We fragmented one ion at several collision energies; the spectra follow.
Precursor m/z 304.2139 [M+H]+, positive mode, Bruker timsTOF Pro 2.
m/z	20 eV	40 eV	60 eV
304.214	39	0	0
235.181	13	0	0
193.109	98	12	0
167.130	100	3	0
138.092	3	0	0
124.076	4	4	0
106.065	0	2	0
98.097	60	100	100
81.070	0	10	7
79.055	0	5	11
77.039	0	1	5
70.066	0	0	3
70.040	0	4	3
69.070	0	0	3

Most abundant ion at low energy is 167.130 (C8H15N4+); at high energy it is 98.097 (C6H12N+).
FRAGMENTS	235.181 C14H23N2O+, 193.109 C9H13N4O+, 167.130 C8H15N4+, 98.097 C6H12N+, 81.070 C6H9+, 79.055 C6H7+
FORMULA	C16H25N5O
SMILES	O=C(NCC1CC=CCC1)N1CCC(Cn2cncn2)CC1
